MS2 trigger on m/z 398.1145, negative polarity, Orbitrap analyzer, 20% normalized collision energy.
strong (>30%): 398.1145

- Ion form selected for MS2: [M-H]-
- Suggest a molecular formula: C23H17N3O4
